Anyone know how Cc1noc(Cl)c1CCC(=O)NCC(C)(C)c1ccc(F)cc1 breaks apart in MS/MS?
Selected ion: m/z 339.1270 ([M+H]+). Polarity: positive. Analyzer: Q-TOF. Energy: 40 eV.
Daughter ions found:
83.0295 3
97.0767 2
109.0455 100
111.0561 11
112.0397 8
123.0611 9
125.0715 3
130.0060 6
151.0929 3
153.0664 5
Collision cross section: 166.7
